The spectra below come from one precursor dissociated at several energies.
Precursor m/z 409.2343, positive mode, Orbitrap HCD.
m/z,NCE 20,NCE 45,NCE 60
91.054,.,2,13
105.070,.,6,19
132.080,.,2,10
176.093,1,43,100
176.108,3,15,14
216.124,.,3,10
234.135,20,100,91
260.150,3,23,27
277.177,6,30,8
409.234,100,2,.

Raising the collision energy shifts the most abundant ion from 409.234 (C22H29N6O2+) to 176.093 (C8H10N5+).
1. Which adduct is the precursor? [M+H]+
2. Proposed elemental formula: C22H28N6O2
3. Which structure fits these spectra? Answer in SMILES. CC1CN(c2ncnc3c2cnn3CCNC(=O)CCc2ccccc2)CC(C)O1
